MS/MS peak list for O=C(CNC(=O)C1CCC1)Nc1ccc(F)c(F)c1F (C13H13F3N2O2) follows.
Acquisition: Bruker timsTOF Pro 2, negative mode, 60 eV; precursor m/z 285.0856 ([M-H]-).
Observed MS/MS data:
86.0040 100
106.0099 100
146.0229 95
154.0113 68
134.0052 19
126.0159 17
113.9978 10
110.0232 4
153.0271 3
